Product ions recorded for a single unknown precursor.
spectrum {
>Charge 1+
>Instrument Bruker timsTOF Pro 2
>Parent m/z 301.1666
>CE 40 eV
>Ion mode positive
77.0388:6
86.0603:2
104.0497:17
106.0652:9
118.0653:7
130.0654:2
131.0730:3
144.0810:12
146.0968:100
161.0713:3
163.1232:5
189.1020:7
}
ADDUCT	[M+H]+
PRECURSOR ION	C16H21N4O2+
FRAGMENTS	189.1020 C11H13N2O+; 146.0968 C10H12N+; 144.0810 C10H10N+; 106.0652 C7H8N+; 104.0497 C7H6N+
DIAGNOSTIC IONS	77.0388 = phenyl
FORMULA	C16H20N4O2
SMILES	O=C(Nc1c(C)noc1C)NC1CCN(c2ccccc2)C1
